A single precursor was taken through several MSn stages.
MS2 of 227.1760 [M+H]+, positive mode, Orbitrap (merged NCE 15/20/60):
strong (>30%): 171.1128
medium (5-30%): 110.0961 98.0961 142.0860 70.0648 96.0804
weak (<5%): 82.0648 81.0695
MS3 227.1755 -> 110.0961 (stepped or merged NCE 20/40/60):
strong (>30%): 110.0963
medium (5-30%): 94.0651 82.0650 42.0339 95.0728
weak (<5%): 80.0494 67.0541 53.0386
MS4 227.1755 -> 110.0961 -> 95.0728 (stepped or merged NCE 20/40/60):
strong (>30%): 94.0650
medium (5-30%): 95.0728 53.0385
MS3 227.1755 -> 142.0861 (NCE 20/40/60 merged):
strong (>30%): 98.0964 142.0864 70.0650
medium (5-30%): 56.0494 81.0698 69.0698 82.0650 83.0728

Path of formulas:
C12H23N2O2+ -(C5H11NO2)-> C7H12N+ -(CH3)-> C6H9N+
C12H23N2O2+ -(C5H11N)-> C7H12NO2+
Formula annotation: C12H22N2O2
Canonical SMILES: C12(CCCN(C(=O)OC(C)(C)C)C1)CNC2
